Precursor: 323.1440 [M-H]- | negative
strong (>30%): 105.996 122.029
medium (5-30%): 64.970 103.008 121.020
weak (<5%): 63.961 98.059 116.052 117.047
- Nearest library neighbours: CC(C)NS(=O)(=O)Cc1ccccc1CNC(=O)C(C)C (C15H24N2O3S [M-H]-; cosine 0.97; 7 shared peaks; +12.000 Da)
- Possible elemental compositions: C9H24N8OS2 (-0.5 ppm), C16H24N2O3S (+1.6 ppm), C14H26F2N2S2 (+2.2 ppm); 40 CHNOPSFCl formulas within 10 ppm
- Formula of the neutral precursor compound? C16H24N2O3S
- In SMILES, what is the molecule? N(Cc1ccccc1CS(=O)(=O)NC(C)C)C(=O)C1CCC1
- Library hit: N-[(2-{[(propan-2-yl)sulfamoyl]methyl}phenyl)methyl]cyclobutanecarboxamide
- Which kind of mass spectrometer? Bruker timsTOF Pro 2
- Which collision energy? 40 eV
- Collision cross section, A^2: 186.8
